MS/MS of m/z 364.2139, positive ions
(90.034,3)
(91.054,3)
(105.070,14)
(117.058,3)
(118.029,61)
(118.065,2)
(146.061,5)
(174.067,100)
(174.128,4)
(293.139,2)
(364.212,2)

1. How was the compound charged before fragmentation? [M+H]+
2. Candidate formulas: C13H27ClFN9 (+1.2 ppm), C21H25N5O (+2.0 ppm), C17H33NO5S (-3.6 ppm), C20H29NO5 (+5.6 ppm), C10H27F2N7O5 (+6.7 ppm); 31 CHNOPSFCl formulas within 10 ppm
3. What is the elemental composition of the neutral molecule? C21H25N5O
4. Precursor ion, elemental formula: C21H26N5O+
5. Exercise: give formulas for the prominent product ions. 174.128 C12H16N+, 174.067 C9H8N3O+, 146.061 C9H8NO+, 117.058 C8H7N+, 105.070 C8H9+, 91.054 C7H7+
6. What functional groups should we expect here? amide; tertiary amine; benzene ring; pyrrolidine
7. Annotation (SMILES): CCn1nnc2cc(C(=O)NCc3ccccc3CN3CCCC3)ccc21
8. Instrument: Bruker timsTOF Pro 2
9. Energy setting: 40 eV
10. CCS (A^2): 194.0
